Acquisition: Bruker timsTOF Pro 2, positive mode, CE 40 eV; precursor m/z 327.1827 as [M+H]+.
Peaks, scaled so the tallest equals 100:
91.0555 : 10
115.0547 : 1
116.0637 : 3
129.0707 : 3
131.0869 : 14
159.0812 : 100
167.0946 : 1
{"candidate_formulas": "C16H27N2O3P (-1.6 ppm), C18H22N4O2 (+3.5 ppm), C14H27FO7 (+4.1 ppm), C14H28ClFN2O3 (-5.6 ppm), C13H20F2N8 (-7.6 ppm); 31 CHNOPSFCl formulas within 10 ppm", "formula": "C18H22N4O2", "fragments": "159.0812 C11H11O+, 131.0869 C10H11+, 129.0707 C10H9+, 91.0555 C7H7+", "diagnostic_ions": "91.0555 = benzyl/tropylium", "smiles": "O=C(c1ccc2c(c1)CCCC2)N1CCCCC1c1nc(=O)[nH][nH]1"}
